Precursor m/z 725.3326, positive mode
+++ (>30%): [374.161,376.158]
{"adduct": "[2M+Na]+", "formula": "C18H26ClN3O2", "instrument": "Bruker timsTOF Pro 2", "collision_energy": "40 eV", "ccs": "276.8"}
